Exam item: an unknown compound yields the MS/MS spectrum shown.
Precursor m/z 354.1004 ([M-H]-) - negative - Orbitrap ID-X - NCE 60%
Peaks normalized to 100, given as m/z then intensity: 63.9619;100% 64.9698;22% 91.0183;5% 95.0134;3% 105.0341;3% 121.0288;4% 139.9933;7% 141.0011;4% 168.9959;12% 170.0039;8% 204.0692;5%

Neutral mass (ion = [M-H]-): 354.1004 + 1.0073 = 355.1077 Da.
43 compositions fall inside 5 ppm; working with C16H21NO6S (-3.6 ppm; RDBE 7).
Formulas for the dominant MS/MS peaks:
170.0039 C7H6O3S-, loss of C9H14NO3
168.9959 C7H5O3S-, loss of C9H15NO3
139.9933 C6H4O2S-, loss of C10H16NO4
64.9698 HO2S-, loss of C16H19NO4
63.9619 O2S-, loss of C16H20NO4
Structure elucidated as c1(C(=O)O)ccc(S(=O)(=O)N(CC2CCOC2)C2CC2)c(OC)c1; its formula is C16H21NO6S.
